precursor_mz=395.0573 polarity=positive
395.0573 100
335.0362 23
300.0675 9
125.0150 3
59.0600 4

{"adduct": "[M+H]+", "candidate_formulas": "C16H15ClN4O4S (-0.6 ppm), C12H13F3N6O2S2 (+1.7 ppm), C24H11ClN2O2 (-2.2 ppm), C11H18ClF3N4O2S2 (-2.9 ppm), C19H14ClF3N2S (-4.6 ppm); 112 CHNOPSFCl formulas within 5 ppm", "formula": "C16H15ClN4O4S", "smiles": "COC(=O)Cn1c(Sc2cccc(Cl)c2)nc2c(=O)n(C)c(=O)n(C)c21", "name": "methyl {8-[(3-chlorophenyl)sulfanyl]-1,3-dimethyl-2,6-dioxo-1,2,3,6-tetrahydro-9H-purin-9-yl}acetate", "instrument": "Orbitrap ID-X", "collision_energy": "NCE 20"}
